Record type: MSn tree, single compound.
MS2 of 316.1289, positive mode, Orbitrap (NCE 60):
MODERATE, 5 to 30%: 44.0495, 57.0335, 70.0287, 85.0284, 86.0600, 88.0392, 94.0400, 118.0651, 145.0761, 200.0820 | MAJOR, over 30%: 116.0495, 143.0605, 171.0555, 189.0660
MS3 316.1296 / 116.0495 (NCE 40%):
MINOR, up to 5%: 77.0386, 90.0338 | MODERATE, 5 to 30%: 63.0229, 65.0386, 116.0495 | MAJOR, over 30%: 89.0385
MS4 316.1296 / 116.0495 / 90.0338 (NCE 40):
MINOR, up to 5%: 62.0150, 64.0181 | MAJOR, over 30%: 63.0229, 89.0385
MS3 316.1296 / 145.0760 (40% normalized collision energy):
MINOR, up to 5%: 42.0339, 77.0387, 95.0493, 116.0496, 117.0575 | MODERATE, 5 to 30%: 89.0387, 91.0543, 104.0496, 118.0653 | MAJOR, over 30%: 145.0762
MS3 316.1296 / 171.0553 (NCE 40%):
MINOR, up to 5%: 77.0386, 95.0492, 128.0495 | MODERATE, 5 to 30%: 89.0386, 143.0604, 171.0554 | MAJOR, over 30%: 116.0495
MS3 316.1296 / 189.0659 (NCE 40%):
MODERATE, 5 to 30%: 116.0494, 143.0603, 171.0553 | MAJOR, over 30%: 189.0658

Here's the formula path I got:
C16H18N3O4+, minus C7H9NO4 gives C9H9N2+
C16H18N3O4+, minus C6H11NO3 gives C10H7N2O+
1. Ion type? [M+H]+
2. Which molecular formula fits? C16H17N3O4
3. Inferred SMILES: C1CN(C(=O)c2cncn2-c2ccccc2)CC(CC(=O)O)O1
